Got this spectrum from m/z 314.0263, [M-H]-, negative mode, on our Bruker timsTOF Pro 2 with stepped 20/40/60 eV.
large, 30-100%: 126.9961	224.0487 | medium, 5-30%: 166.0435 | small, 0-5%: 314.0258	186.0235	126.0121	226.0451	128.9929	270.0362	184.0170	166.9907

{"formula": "C13H14ClNO4S", "name": "3-[2-(4-chlorophenoxy)acetamido]thiolane-3-carboxylic acid", "smiles": "O=C(COc1ccc(Cl)cc1)NC1(C(=O)O)CCSC1"}
